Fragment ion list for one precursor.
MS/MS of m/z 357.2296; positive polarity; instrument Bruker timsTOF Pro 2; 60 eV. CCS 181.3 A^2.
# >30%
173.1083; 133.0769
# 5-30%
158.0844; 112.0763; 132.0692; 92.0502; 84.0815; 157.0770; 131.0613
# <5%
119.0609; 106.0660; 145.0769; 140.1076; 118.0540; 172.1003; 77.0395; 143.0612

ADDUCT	[M+H]+
NEUTRAL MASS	356.2212
PRECURSOR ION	C20H29N4O2+
FRAGMENTS	173.1083 C11H13N2+, 158.0844 C10H10N2+, 133.0769 C8H9N2+
DIAGNOSTIC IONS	84.0815 = tetrahydropyridinium (piperidine type)
FORMULA	C20H28N4O2
RDBE	9
GROUPS	amide; benzene ring; piperidine; imidazole
SMILES	CCC(=O)N1CCCC(C(=O)NC(C)(C)c2nc3ccccc3n2C)C1
